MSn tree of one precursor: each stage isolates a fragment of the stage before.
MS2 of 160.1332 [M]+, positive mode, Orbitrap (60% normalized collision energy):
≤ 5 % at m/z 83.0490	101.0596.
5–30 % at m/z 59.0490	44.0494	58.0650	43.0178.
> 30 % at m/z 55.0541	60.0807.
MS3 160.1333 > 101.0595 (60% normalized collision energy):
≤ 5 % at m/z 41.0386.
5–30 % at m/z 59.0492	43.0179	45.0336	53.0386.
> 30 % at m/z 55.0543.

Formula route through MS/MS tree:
C8H18NO2+ -(C3H9N)-> C5H9O2+
- What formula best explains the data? C8H18NO2+
- Canonical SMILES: C[N+](C)(C)CCCCC(=O)O
- Which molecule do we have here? delta-Valerobetaine
